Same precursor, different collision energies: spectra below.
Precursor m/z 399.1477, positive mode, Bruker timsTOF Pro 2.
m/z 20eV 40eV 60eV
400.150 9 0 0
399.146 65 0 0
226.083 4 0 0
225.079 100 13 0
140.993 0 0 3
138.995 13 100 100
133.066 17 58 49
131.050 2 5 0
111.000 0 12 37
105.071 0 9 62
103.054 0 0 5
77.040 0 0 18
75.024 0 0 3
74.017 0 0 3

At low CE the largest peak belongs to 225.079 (C11H14ClN2O+); by high CE, 138.995 (C7H4ClO+) is largest.
ADDUCT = [M+H]+
FRAGMENTS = 225.079 C11H14ClN2O+; 138.995 C7H4ClO+; 133.066 C9H9O+; 111.000 C6H4Cl+; 105.071 C8H9+; 77.040 C6H5+
FORMULA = C22H23ClN2O3
NAME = 1-[4-(4-chlorobenzoyl)piperazin-1-yl]-2-(3,4-dihydro-2H-1-benzopyran-4-yl)ethan-1-one
SMILES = O=C(CC1CCOc2ccccc21)N1CCN(C(=O)c2ccc(Cl)cc2)CC1
